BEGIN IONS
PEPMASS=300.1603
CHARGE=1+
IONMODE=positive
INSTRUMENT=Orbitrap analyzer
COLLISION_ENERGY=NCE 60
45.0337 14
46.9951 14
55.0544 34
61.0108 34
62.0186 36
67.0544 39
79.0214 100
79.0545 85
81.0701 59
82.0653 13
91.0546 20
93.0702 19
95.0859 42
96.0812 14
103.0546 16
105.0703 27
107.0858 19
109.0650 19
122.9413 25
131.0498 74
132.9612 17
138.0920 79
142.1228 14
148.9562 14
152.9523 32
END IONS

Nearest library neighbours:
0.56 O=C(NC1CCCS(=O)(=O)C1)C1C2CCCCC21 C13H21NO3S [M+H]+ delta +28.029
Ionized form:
[M+H-H2O]+
Possible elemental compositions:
C13H26F3NO2S (-0.1 ppm), C10H25ClFN5O3 (+1.9 ppm), C9H25FN5O4P (+2.4 ppm), C18H23NO4 (+2.8 ppm), C12H25F2NO6 (-4.4 ppm); 13 CHNOPSFCl formulas within 5 ppm
Which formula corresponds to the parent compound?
C18H23NO4
SMILES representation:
O=C(O)C(CC(=O)N1CCC2(CCOCC2)C1)c1ccccc1
